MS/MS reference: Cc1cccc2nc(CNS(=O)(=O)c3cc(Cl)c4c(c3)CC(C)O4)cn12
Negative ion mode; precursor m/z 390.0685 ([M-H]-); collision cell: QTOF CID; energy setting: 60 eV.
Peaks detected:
mz:63.964 ab:25 = O2S-
mz:131.052 ab:29 = C9H7O-
mz:131.061 ab:100 = C8H7N2-
mz:167.027 ab:46 = C9H8ClO-
mz:210.022 ab:29 = C9H8NO3S-
mz:246.000 ab:66 = C9H9ClNO3S-
mz:247.086 ab:26
mz:338.061 ab:22 = C17H12N3O3S-
Ion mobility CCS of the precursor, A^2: 188.1
